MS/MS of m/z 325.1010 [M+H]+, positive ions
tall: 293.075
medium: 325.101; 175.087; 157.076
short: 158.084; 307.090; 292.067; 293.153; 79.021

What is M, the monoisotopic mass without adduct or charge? 324.0932. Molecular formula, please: C18H16N2O2S. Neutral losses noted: CH4O (methanol) to 293.075. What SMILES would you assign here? COC(=O)c1ccccc1SCc1nc2ccccc2nc1C. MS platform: Orbitrap ID-X. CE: NCE 20%.
